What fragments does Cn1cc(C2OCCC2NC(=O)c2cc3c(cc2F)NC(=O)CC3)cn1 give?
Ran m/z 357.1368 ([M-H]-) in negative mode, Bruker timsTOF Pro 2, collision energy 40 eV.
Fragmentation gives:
m/z | intensity | Annotation
:-: | :-: | :-:
136.0568 | 2 | C8H7FN-
144.0458 | 4 | C9H6NO-
146.0409 | 4 | C9H5FN-
158.0488 | 3 | C9H6N2O-
160.0642 | 2 | C9H8N2O-
162.0362 | 14 | C9H5FNO-
163.0437 | 3 | 
164.0520 | 100 | C9H7FNO-
187.0508 | 3 | C10H7N2O2-
189.0468 | 3 | C10H6FN2O-
197.0720 | 3 | C12H9N2O-
207.0573 | 8 | C10H8FN2O2-
217.0783 | 2 | C12H10FN2O-
227.0823 | 3 | C13H11N2O2-
357.1369 | 87 | C18H18FN4O3-
CCS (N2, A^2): 194.2
